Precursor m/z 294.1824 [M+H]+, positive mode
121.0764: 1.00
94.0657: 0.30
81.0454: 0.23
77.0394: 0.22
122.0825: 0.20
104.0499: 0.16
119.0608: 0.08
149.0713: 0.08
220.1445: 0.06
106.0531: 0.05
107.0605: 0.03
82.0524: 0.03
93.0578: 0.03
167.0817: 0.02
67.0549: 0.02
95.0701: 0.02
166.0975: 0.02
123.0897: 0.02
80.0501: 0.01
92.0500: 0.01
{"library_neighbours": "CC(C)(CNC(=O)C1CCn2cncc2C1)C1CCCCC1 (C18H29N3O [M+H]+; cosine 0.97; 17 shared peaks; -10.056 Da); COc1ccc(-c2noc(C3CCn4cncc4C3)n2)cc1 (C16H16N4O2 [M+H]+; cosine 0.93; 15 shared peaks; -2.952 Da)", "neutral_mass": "293.1739", "candidate_formulas": "C15H23N3O3 (+4.0 ppm), C15H23F4N (-5.2 ppm), C12H27N3O3S (-7.5 ppm), C10H21F2N7O (-8.3 ppm), C20H23NO (-9.7 ppm); 14 CHNOPSFCl formulas within 10 ppm", "formula": "C15H23N3O3", "precursor_ion": "C15H24N3O3+", "smiles": "n1cc2n(c1)CCC(C(=O)NC(C(=O)OCC)C(C)C)C2", "instrument": "Bruker timsTOF Pro 2", "collision_energy": "60 eV"}
